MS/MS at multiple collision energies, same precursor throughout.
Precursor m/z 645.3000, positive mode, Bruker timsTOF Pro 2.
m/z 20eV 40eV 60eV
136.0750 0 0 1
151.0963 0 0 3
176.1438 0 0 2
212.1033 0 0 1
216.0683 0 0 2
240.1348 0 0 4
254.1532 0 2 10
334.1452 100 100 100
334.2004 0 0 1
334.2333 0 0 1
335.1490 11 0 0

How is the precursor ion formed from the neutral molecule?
[2M+Na]+
List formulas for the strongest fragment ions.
334.1452 C16H25NNaO3S+
Which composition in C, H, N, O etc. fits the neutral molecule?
C16H25NO3S
Give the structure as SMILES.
C(C)(C(=O)N(CCC)C(CC)c1ccccc1)S(C)(=O)=O
